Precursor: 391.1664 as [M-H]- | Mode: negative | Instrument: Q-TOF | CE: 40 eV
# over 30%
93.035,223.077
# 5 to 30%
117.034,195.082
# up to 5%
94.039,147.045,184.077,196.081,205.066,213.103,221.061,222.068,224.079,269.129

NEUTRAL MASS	392.1736
FORMULA	C23H24N2O4
RDBE	13
SMILES	CCC(=O)N1CCC(NC(=O)c2oc3ccccc3c2COc2ccccc2)C1
